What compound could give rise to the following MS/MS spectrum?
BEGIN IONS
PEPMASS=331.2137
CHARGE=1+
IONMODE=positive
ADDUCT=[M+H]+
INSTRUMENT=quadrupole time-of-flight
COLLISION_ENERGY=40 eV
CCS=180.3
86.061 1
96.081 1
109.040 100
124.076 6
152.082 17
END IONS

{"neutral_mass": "330.2056", "precursor_ion": "C18H27N4O2+", "fragments": "152.082 C7H10N3O+, 124.076 C7H10NO+, 109.040 C5H5N2O+", "formula": "C18H26N4O2", "rdbe": "8", "groups": "amide, morpholine, pyrazole", "smiles": "Cc1c(C(=O)N2CCOCC2c2cccn2C)cnn1C(C)(C)C"}
